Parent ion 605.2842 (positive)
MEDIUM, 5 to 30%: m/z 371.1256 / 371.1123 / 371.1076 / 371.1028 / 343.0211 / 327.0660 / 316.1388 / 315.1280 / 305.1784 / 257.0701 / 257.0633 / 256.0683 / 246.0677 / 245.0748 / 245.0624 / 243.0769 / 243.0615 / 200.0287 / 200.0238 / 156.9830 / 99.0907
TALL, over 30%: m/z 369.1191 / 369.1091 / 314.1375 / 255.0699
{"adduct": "[2M+Na]+", "formula": "C16H21NO4", "smiles": "CC(C)OC1(C)CC1NC(=O)Cc1ccc(C(=O)O)cc1", "instrument": "Bruker timsTOF Pro 2", "collision_energy": "40 eV", "ccs": "238.7"}
